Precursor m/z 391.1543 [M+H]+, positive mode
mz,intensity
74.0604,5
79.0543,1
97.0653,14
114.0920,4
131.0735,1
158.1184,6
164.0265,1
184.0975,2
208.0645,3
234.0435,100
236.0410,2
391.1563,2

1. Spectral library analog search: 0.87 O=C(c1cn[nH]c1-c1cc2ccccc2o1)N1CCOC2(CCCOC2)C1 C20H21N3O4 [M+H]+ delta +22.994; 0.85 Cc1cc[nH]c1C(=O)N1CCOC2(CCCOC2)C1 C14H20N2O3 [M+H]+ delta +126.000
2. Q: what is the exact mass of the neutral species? 390.1459
3. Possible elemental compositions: C14H26ClF3N4OS (+0.6 ppm), C17H27F5S2 (-1.1 ppm), C16H30Cl2F2N2S (-1.2 ppm), C19H23ClN4O3 (+3.0 ppm); 133 CHNOPSFCl formulas within 10 ppm
4. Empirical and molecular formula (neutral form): C19H23ClN4O3
5. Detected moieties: urea, benzene ring, morpholine, pyrazole, aryl chloride
6. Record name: N-[1-(3-chlorophenyl)-5-methyl-1H-pyrazol-3-yl]-1,8-dioxa-4-azaspiro[5.5]undecane-4-carboxamide
7. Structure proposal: Cc1cc(NC(=O)N2CCOC3(CCCOC3)C2)nn1-c1cccc(Cl)c1
8. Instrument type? Bruker timsTOF Pro 2
9. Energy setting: 40 eV
10. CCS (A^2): 196.3
